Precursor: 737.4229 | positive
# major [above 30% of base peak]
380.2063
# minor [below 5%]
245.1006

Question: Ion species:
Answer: [2M+Na]+
Question: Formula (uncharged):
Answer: C19H27N5O2
Question: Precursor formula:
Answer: C38H54N10NaO4+
Question: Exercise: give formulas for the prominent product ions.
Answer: 380.2063 C19H27N5NaO2+
Question: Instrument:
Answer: Bruker timsTOF Pro 2
Question: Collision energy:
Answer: 40 eV
Question: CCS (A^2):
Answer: 268.5
